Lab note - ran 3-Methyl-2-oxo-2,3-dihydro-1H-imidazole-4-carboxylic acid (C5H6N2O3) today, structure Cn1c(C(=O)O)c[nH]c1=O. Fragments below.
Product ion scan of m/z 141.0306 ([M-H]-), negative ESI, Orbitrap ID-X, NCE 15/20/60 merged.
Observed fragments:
41.9982 (26), 54.0345 (15), 97.0405 (100), 141.0301 (7)
